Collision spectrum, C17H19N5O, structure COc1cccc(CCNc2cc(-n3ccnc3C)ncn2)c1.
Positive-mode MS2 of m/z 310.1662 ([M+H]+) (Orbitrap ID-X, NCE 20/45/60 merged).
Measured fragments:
low (up to 5%) at m/z 91.054 [C7H7+] 160.074 [C8H8N4+] 175.085 [C8H9N5+] 201.102 120.056 189.101 [C9H11N5+] 159.066 [C8H7N4+] 79.054 [C6H7+] 103.054 [C8H7+].
mid (5 to 30%) at m/z 105.069 [C8H9+] 83.060 [C4H7N2+] 200.118 [C12H14N3+] 188.093 [C9H10N5+] 146.071.
high (over 30%) at m/z 310.166 [C17H20N5O+] 135.080 [C9H11O+].
